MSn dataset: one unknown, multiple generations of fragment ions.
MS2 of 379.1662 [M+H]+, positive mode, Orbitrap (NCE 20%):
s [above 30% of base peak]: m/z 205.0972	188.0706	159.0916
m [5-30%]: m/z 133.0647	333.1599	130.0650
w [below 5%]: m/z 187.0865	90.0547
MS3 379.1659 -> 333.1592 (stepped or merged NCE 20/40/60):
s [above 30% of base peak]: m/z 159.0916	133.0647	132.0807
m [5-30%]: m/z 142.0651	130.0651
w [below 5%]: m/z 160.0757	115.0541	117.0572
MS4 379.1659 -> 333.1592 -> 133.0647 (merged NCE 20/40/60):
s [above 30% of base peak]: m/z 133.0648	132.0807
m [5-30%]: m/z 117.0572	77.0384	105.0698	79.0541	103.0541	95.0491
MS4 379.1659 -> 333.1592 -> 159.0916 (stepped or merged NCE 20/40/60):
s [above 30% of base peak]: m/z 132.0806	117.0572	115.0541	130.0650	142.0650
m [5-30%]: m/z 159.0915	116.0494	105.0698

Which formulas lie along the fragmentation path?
C22H23N2O4+ -(CH2O2)-> C21H21N2O2+ -(C12H12N2O)-> C9H9O+
C22H23N2O4+ -(CH2O2)-> C21H21N2O2+ -(C11H10O2)-> C10H11N2+
Question: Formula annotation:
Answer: C22H22N2O4
Question: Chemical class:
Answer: Carboxylic acids and derivatives
Question: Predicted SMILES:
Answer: O=C(CCc1ccc2c(c1)CCO2)NC(Cc1c[nH]c2ccccc12)C(=O)O
